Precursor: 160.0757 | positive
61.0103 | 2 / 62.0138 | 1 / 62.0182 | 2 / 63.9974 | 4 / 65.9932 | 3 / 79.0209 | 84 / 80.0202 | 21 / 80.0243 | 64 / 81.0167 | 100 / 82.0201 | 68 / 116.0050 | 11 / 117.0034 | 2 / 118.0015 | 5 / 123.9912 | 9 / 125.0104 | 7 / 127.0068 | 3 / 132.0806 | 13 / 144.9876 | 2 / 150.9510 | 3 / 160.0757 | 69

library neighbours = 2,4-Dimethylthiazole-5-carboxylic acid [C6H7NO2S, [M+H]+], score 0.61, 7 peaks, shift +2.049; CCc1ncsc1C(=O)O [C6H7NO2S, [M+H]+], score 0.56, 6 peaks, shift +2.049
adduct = [M+H-H2O]+
candidate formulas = C10H11NO2 (+0.1 ppm), C5H12ClN5 (+4.9 ppm)
formula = C10H11NO2
precursor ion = C10H10NO+
smiles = CN1CCc2cc(C(=O)O)ccc21
instrument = Orbitrap ID-X
collision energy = NCE 20
